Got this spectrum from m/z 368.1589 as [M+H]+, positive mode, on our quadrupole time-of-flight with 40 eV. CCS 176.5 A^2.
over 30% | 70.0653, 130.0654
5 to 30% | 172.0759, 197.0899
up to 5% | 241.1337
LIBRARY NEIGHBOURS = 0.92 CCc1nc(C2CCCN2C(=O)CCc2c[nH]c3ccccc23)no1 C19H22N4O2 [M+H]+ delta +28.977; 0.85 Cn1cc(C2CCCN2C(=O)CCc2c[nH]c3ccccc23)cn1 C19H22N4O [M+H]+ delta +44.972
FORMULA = C18H20F3N3O2
PRECURSOR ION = C18H21F3N3O2+
SMILES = O=C(NCC(F)(F)F)C1CCCN1C(=O)CCn1ccc2ccccc21
NAME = 1-[3-(1H-indol-1-yl)propanoyl]-N-(2,2,2-trifluoroethyl)pyrrolidine-2-carboxamide
